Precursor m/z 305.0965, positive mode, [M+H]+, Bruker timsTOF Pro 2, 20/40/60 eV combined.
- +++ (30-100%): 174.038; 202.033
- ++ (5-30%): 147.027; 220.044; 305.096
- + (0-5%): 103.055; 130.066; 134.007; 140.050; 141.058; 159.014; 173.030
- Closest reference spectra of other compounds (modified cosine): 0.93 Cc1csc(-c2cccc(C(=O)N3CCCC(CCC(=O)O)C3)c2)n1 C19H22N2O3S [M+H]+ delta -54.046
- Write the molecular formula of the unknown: C15H16N2O3S
- Assign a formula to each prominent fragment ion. 202.033 C11H8NOS+; 174.038 C10H8NS+; 173.030 C10H7NS+; 159.014 C9H5NS+
- SMILES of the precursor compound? Cc1csc(-c2cccc(C(=O)NCCCC(=O)O)c2)n1
